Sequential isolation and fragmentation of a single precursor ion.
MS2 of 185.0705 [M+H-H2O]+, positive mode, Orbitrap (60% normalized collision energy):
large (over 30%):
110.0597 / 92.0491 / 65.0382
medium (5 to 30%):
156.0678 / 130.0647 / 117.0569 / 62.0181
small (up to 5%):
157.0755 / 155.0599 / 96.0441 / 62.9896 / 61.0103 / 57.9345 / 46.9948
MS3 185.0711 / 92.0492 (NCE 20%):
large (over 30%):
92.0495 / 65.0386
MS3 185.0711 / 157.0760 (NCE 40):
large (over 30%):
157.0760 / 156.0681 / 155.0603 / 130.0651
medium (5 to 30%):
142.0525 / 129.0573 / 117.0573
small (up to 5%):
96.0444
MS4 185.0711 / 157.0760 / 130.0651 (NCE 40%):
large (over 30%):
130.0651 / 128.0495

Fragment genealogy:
C11H9N2O+, minus C5H3NO gives C6H6N+
C11H9N2O+, minus CO gives C10H9N2+, minus CHN gives C9H8N+
FORMULA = C11H10N2O2
SMILES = c1(C(=O)O)cccn1Cc1ccccn1
